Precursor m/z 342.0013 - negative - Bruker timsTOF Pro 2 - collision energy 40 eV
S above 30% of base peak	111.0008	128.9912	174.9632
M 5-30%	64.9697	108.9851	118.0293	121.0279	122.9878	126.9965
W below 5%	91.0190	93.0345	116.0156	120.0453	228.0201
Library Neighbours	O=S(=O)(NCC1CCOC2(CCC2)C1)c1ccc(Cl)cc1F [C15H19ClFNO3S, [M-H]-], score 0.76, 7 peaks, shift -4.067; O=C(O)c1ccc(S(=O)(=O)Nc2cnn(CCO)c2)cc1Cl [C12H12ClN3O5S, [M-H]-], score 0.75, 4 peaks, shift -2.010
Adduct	[M-H]-
Formula	C14H11ClFNO4S
Smiles	O=S(=O)(NCc1ccc2c(c1)OCO2)c1ccc(Cl)cc1F
